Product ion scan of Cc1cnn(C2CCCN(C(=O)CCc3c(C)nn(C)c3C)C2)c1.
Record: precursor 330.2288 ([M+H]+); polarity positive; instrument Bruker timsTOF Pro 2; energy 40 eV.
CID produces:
• 166.135 / 3 <C9H16N3+>
• 165.103 / 23 <C9H13N2O+>
• 123.092 / 100 <C7H11N2+>
• 111.092 / 6 <C6H11N2+>
• 84.081 / 68 <C5H10N+>
CCS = 172.8
